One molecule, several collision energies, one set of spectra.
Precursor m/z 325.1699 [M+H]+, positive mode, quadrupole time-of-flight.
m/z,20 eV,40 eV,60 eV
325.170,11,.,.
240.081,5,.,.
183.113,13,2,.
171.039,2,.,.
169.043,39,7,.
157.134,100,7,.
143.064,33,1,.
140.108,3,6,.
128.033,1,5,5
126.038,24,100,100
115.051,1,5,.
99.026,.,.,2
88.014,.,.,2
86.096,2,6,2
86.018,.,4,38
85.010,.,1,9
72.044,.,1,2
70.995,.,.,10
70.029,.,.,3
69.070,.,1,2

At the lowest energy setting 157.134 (C8H17N2O+) is the base peak; at the highest, 126.038 (C6H8NS+) is.
{"fragments": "183.113 C9H15N2O2+; 169.043 C7H9N2OS+; 157.134 C8H17N2O+; 143.064 C6H11N2S+; 126.038 C6H8NS+", "formula": "C15H24N4O2S", "smiles": "Cc1nc(CNC(=O)NCCC(=O)NC2CCCC2)sc1C"}
